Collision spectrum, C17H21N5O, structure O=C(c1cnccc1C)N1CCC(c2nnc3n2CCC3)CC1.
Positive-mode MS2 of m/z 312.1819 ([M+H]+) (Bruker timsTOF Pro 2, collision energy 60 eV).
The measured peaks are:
92.0503 1000 C6H6N+ / 120.0450 254 C7H6NO+ / 65.0397 90 C5H5+ / 110.0719 68 C5H8N3+ / 193.1459 48 C10H17N4+ / 176.1189 47 C10H14N3+ / 82.0663 35 C5H8N+ / 148.0883 24 C8H10N3+
CCS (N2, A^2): 174.4
